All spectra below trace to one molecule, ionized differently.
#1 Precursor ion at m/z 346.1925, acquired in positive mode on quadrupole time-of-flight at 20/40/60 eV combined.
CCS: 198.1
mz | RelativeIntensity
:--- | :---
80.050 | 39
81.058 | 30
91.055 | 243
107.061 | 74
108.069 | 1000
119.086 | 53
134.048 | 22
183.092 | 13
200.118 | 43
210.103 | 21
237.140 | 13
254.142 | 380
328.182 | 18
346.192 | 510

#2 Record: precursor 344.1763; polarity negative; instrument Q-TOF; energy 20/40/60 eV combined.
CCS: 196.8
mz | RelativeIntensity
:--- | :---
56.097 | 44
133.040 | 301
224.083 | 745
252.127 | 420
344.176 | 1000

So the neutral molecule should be 345.1852 from 346.1925 as [M+H]+; 345.1836 from 344.1763 as [M-H]-.
formula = C22H23N3O
fragments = from the [M-H]- precursor, 252.127 C16H16N2O-; 224.083 C13H10N3O-; 133.040 C7H5N2O-
smiles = CCC(C(=O)Nc1ccc(NCc2ccccn2)cc1)c1ccccc1
